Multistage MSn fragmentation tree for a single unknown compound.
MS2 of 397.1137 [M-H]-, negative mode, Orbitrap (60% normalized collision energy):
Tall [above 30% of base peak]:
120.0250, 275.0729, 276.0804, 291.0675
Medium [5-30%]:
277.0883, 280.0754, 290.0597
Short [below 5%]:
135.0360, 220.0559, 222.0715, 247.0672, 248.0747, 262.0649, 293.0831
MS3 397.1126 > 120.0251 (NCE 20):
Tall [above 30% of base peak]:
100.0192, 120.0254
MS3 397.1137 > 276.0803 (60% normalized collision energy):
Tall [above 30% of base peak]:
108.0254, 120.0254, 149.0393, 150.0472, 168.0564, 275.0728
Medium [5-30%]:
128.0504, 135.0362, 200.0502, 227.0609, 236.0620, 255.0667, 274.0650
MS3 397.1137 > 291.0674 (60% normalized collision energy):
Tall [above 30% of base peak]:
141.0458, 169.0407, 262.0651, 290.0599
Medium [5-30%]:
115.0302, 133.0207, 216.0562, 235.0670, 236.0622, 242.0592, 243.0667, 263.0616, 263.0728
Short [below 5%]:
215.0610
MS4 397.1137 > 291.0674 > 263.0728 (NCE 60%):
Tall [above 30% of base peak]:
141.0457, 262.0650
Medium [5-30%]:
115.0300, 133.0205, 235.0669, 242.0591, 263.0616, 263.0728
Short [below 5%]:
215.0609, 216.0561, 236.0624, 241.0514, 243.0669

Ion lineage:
C20H18FN4O2S- -(C13H15N3O2S)-> C7H3FN-
FORMULA	C20H19FN4O2S
SMILES	CC(C)(C)S(=O)(=O)c1ccc2nccc(Nc3n[nH]c4ccc(F)cc34)c2c1
